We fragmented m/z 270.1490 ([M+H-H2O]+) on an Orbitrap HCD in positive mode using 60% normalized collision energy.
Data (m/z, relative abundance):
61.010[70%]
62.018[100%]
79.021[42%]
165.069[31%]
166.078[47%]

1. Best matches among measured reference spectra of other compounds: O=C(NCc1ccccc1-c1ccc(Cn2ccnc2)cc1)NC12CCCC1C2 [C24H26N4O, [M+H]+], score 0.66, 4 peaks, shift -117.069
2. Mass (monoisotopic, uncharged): 287.1521
3. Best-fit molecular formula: C17H21NO3
4. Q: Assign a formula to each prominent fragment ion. 166.078 C13H10+; 165.069 C13H9+
5. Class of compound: Alkaloids and derivatives > Amaryllidaceae alkaloids > Galanthamine-type amaryllidaceae alkaloids
6. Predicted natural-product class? Alkaloids / Tyrosine alkaloids
7. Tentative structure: COc1ccc2c3c1OC1CC(O)C=CC31CCN(C)C2
8. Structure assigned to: Epigalantamine
9. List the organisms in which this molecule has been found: Narcissus confusus, Lycoris sanguinea, Lycoris radiata, among others
